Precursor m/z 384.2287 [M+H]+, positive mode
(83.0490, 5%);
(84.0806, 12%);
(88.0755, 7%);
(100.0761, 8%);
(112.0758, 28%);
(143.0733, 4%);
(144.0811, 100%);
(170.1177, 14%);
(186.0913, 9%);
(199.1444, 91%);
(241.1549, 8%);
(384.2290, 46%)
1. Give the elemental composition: C22H29N3O3
2. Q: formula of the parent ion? C22H30N3O3+
3. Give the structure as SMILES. Cc1ccc2[nH]cc(CCC(=O)N3CC(C)C(C(=O)N4CCOCC4)C3)c2c1
4. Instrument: Bruker timsTOF Pro 2
5. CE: 20/40/60 eV combined
6. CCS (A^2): 197.3
